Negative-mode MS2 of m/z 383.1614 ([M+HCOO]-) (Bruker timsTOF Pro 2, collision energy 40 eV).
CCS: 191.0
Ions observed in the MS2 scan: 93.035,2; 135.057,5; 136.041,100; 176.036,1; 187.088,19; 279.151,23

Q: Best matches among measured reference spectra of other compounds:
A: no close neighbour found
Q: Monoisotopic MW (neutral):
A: 338.1630
Q: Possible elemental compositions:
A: C11H24FN6O3P (+0.1 ppm), C20H22N2O3 (+0.5 ppm), C14H28Cl2N4O (-2.4 ppm), C15H23ClN6O (+3.0 ppm), C14H27ClN2O5 (+6.9 ppm); 45 CHNOPSFCl formulas within 10 ppm
Q: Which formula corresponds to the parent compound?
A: C20H22N2O3
Q: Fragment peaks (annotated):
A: 279.151 C18H19N2O-, 187.088 C11H11N2O-, 136.041 C7H6NO2-
Q: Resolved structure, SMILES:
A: Cc1ccc(C(NC(=O)COc2cccc(C(N)=O)c2)C2CC2)cc1
